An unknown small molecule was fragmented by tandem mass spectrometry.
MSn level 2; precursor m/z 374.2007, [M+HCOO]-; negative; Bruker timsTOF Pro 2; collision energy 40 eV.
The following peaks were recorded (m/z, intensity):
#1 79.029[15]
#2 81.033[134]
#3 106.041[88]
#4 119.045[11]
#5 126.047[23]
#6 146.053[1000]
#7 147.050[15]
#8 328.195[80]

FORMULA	C15H25F2N5O
SMILES	CC1(C)CC(NC(=O)Nc2cnn(CC(F)F)c2)CC(C)(C)N1
